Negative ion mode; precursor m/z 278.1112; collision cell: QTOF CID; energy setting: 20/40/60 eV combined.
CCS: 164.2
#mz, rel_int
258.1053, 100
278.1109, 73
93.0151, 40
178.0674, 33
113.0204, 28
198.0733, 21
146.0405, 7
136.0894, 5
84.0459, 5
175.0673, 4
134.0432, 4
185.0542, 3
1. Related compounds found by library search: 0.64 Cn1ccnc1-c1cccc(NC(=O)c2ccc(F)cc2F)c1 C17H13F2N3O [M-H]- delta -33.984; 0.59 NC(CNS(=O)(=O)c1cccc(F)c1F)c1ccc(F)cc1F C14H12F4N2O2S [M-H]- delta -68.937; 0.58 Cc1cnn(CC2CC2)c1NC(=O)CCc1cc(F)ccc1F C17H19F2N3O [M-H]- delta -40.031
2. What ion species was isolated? [M-H]-
3. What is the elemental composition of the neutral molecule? C14H15F2N3O
4. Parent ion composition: C14H14F2N3O-
5. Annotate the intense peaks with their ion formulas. 258.1053 C14H13FN3O-, 198.0733 C10H10F2NO-, 178.0674 C10H9FNO-, 113.0204 C6H3F2-, 93.0151 C6H2F-
6. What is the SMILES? c1c(F)ccc(C2CN(Cc3c[nH]cn3)CCO2)c1F
